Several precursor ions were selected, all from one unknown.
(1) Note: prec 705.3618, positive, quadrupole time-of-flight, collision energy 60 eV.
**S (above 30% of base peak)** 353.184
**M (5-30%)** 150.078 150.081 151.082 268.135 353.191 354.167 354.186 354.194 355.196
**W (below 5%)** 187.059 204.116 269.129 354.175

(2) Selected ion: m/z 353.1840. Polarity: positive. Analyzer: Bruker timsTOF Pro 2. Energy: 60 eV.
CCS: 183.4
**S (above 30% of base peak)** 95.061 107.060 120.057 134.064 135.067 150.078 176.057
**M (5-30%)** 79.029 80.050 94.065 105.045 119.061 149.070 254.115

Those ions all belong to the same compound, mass 352.1773 from 705.3618 as [2M+H]+; 352.1767 from 353.1840 as [M+H]+.
Molecular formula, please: C17H20N8O. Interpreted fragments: from the [2M+H]+ precursor, 353.184 C17H21N8O+, 150.081 C8H10N2O+, 150.078 C6H8N5+. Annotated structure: c1cc(NC2CC(=O)N(C3CC3)C2c2ccnn2C)nn2c(C)nnc12.
